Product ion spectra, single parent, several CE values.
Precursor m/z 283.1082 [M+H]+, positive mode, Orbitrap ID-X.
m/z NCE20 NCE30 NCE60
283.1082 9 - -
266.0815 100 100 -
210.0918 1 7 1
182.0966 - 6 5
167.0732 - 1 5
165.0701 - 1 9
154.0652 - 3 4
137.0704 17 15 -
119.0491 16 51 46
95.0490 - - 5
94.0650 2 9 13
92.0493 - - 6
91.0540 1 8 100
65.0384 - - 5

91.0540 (C7H7+) becomes the base peak at high energy, while 266.0815 (C16H12NO3+) holds that role at low energy.
1. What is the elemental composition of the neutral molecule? C16H14N2O3
2. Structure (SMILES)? NC(=O)c1cccc(NC(=O)C2COc3ccccc32)c1
3. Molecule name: N-(3-carbamoylphenyl)-2,3-dihydro-1-benzofuran-3-carboxamide
